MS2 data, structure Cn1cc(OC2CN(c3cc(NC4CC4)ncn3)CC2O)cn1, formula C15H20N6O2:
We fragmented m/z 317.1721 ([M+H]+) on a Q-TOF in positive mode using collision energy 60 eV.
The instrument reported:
peak_mz = [80.050, 85.076, 92.050, 107.060, 119.061, 159.092, 160.089, 161.082, 163.098, 187.099, 201.113, 203.130];
relInt = [0.06, 0.08, 0.19, 0.07, 0.29, 0.39, 0.10, 0.10, 0.15, 0.07, 0.10, 1.00];
annotation = ["", "C4H9N2+", "", "C6H7N2+", "C7H7N2+", "", "C9H10N3+", "C8H9N4+", "C8H11N4+", "C10H11N4+", "C11H13N4+", "C11H15N4+"]
